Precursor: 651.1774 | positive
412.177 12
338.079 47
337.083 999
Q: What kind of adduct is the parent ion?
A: [2M+Na]+
Q: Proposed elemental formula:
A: C13H18N2O5S
Q: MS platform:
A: Bruker timsTOF Pro 2
Q: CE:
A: 20 eV
Q: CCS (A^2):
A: 244.8
